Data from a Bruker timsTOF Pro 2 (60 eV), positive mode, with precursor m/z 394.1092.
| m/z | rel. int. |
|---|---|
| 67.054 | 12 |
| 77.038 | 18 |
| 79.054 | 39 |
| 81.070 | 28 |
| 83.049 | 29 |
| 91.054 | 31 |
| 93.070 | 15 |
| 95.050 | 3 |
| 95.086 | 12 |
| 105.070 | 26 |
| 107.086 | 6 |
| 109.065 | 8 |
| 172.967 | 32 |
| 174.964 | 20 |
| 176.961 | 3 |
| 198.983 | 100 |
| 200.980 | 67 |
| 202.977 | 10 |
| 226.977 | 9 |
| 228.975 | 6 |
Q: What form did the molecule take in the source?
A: [M+H]+
Q: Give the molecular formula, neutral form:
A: C19H21Cl2N3O2
Q: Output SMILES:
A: O=C(Cc1cn2cc(Cl)cc(Cl)c2n1)NC1C2CCOC2C12CCCC2
